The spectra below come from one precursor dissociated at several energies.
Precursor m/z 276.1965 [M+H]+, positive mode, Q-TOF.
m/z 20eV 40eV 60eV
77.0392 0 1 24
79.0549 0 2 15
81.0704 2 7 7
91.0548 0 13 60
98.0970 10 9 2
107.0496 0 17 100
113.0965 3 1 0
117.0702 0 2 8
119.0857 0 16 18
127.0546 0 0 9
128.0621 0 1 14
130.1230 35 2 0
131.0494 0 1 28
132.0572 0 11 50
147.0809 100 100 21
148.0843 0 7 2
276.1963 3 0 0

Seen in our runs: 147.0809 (C10H11O+) tops the low-energy scan, 107.0496 (C7H7O+) tops the high-energy scan.
Question: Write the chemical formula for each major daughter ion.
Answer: 147.0809 C10H11O+, 132.0572 C9H8O+, 131.0494 C9H7O+, 130.1230 C7H16NO+, 128.0621 C10H8+, 119.0857 C9H11+, 107.0496 C7H7O+, 98.0970 C6H12N+
Question: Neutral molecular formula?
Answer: C17H25NO2
Question: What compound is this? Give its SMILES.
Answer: C1CCc2c(O)cccc2C1NC1CCCC(OC)C1
Question: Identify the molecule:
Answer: 5-[(3-methoxycyclohexyl)amino]-5,6,7,8-tetrahydronaphthalen-1-ol
